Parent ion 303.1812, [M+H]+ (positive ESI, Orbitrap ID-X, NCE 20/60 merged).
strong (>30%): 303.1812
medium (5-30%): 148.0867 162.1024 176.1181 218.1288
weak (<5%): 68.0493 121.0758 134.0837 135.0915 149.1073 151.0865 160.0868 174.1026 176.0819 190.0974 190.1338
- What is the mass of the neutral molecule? 302.1743
- Ion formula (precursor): C16H23N4O2+
- Key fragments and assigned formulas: 218.1288 C12H16N3O+, 176.1181 C10H14N3+, 162.1024 C9H12N3+
- Fragment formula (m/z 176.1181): C10H14N3+
- Which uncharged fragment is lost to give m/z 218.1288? C4H7NO
- What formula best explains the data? C16H22N4O2
- Unsaturation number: 8
- List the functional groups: amide; aniline nitrogen; morpholine; pyrimidine
- Suggested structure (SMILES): O=C(NC1CC1)C1CN(c2ncnc3c2CCCC3)CCO1
